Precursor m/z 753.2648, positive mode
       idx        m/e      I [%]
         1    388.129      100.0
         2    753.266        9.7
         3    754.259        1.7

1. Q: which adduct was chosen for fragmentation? [2M+Na]+
2. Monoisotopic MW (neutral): 365.1376
3. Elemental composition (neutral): C20H19N3O4
4. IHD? 13
5. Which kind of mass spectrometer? Bruker timsTOF Pro 2
6. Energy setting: 20 eV
7. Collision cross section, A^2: 270.1
